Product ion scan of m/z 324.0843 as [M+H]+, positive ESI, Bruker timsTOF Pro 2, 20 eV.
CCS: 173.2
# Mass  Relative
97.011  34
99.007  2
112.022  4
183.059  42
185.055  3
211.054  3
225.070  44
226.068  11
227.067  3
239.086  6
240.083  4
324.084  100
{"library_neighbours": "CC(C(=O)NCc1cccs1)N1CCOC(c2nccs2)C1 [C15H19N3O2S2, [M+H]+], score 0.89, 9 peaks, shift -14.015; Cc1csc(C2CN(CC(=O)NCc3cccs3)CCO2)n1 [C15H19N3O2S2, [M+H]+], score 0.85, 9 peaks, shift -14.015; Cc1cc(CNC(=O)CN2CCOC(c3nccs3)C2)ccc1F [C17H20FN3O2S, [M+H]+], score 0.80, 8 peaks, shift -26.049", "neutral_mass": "323.0762", "formula": "C14H17N3O2S2", "fragments": "239.086 C11H15N2O2S+, 225.070 C10H13N2O2S+, 183.059 C8H11N2OS+, 112.022 C5H6NS+, 97.011 C5H5S+", "smiles": "O=C(CN1CCOC(c2nccs2)C1)NCc1cccs1"}
